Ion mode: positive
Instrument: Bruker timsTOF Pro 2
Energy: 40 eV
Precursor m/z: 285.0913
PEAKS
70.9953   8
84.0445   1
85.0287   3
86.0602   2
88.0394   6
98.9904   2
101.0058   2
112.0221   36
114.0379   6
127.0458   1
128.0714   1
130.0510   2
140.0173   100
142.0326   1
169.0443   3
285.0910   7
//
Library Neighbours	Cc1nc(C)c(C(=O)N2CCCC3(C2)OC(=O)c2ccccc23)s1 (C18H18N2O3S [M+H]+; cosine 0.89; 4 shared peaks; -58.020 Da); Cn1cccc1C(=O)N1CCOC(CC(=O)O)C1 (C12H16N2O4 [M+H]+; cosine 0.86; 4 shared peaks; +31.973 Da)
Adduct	[M+H]+
Candidate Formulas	C11H21ClO4S (-3.1 ppm), C12H16N2O4S (+3.3 ppm), C8H15F2N4O3P (-3.4 ppm), C10H18FO6P (+5.4 ppm), C15H12F4O (+5.6 ppm); 40 CHNOPSFCl formulas within 10 ppm
Formula	C12H16N2O4S
Fragments	140.0173 C6H6NOS+; 114.0379 C5H8NS+; 112.0221 C5H6NS+; 88.0394 C3H6NO2+; 85.0287 C4H5O2+
Smiles	Cc1nc(C)c(C(=O)N2CCOC(CC(=O)O)C2)s1
